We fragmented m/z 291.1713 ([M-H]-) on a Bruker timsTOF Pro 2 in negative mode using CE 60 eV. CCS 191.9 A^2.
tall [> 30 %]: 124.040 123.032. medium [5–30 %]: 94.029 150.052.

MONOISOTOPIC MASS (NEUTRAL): 292.1787
MolecularFormula: C16H24N2O3
What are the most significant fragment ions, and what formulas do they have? 124.040 C6H6NO2-, 123.032 C6H5NO2-, 94.029 C5H4NO-
Functional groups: ester, amide, methoxy
What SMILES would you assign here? COC(=O)c1cc(C(=O)N2CC(C(C)C)C2C(C)C)c[nH]1
